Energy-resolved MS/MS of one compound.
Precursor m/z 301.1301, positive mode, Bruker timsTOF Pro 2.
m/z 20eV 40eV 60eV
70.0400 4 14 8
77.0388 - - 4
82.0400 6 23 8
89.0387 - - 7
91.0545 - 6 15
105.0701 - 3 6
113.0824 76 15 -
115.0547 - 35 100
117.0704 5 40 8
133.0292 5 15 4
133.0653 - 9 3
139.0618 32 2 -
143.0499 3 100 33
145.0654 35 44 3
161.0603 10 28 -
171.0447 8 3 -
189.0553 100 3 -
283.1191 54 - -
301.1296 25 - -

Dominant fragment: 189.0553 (C11H9O3+) at low energy, 115.0547 (C9H7+) at high energy.
{"adduct": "[M+H]+", "formula": "C15H16N4O3", "smiles": "C1c2ccccc2C(=O)OC1(C)C(=O)N(C)Cc1nnc[nH]1"}
